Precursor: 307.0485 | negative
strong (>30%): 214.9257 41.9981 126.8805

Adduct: [M+Cl]-
Neutral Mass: 272.0789
Formula: C9H13ClN6O2
Precursor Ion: C9H13Cl2N6O2-
Class: Pyrimidines and pyrimidine derivatives
Name: Nimustine
Smiles: Nc1nc(C)ncc1CNC(=O)N(CCCl)N=O
Instrument: Orbitrap ID-X
Collision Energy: NCE 60%
